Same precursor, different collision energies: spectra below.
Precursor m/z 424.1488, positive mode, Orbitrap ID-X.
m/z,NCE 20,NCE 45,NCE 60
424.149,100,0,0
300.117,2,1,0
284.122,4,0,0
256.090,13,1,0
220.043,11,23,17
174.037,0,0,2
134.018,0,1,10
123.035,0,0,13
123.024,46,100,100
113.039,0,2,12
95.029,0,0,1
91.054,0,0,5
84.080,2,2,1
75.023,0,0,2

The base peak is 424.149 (C23H23FN3O2S+) when the collision energy is low and 123.024 (C7H4FO+) when it is high.
Adduct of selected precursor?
[M+H]+
Suggest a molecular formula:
C23H22FN3O2S
Structure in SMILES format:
O=C(c1ccc(F)cc1)N1CCCN(C(=O)c2csc(Cc3ccccc3)n2)CC1
